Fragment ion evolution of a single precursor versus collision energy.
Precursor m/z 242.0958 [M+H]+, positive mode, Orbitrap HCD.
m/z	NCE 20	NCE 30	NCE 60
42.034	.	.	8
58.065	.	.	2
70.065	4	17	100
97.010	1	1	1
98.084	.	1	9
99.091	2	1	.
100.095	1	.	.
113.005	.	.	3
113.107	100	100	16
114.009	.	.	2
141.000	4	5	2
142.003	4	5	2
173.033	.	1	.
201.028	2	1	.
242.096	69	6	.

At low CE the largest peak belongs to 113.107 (C6H13N2+); by high CE, 70.065 (C4H8N+) is largest.
formula: C10H15N3O2S
smiles: CN1CCN(Cc2nc(C(=O)O)cs2)CC1
